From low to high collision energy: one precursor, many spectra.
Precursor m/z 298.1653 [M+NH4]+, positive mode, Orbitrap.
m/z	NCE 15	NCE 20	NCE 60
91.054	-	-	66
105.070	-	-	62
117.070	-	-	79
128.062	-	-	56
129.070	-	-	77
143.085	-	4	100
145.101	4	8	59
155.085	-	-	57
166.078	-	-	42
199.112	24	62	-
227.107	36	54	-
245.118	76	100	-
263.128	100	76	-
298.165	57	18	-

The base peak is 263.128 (C15H19O4+) when the collision energy is low and 143.085 (C11H11+) when it is high.
Formula	C15H20O5
Class	Terpene lactones
Smiles	C=C1C(=O)OC2C1C(O)CC1(C)C(O)CCC(C=O)C21
Reported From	Centaurea zuccariniana
